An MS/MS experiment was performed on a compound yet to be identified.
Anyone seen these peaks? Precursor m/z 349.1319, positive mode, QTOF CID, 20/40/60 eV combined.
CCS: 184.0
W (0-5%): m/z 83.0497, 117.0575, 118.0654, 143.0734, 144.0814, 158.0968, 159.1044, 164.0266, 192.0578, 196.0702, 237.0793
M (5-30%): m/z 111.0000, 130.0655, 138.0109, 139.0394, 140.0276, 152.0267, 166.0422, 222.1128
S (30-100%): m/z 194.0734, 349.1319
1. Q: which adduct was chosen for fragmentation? [M+H]+
2. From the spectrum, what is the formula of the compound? C18H21ClN2O3
3. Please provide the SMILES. Cc1cc(CO)oc1C(=O)NC1CCCN(c2ccccc2Cl)C1
